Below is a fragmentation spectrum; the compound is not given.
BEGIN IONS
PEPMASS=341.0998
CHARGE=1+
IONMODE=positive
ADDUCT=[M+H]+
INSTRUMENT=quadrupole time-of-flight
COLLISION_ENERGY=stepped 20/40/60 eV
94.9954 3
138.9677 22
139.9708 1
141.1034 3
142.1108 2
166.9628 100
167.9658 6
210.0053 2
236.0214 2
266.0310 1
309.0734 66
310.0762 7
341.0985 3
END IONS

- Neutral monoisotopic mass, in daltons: 340.0915
- Parent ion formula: C15H21N2O3S2+
- In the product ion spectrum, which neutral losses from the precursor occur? CH4O (methanol) to 309.0734
- Molecular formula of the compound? C15H20N2O3S2
- Ring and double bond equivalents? 7
- Which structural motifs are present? amide, methoxy, tertiary amine, piperazine, thiophene
- Structure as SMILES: COC(CN1CCN(C(=O)c2cc3sccc3s2)CC1)OC
